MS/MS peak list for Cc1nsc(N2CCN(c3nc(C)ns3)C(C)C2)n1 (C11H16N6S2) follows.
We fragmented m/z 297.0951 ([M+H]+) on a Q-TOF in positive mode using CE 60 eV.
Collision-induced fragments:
141.0482 : 26 [C6H9N2S+]
126.0257 : 28 [C5H6N2S+]
101.0173 : 70 [C3H5N2S+]
88.0210 : 36
86.0064 : 28
74.0062 : 100
73.0103 : 49
71.9905 : 51
